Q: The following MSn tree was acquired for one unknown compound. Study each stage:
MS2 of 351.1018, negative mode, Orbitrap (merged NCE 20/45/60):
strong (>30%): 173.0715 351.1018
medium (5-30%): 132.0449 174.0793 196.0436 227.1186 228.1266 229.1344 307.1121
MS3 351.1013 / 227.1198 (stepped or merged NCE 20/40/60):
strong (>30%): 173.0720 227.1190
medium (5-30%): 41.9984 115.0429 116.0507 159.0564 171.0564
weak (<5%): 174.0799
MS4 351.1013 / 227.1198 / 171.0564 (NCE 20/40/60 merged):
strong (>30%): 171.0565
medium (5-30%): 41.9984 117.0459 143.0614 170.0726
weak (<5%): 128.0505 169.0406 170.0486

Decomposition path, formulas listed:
C16H19N2O5S-, minus C2H4O4S gives C14H15N2O-, minus C4H8 gives C10H7N2O-
Ionization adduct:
[M-H]-
What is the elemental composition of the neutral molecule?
C16H20N2O5S
Connectivity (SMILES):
CS(=O)(=O)N1CCc2cc(C(=O)N3CCCC(C(=O)O)C3)ccc21
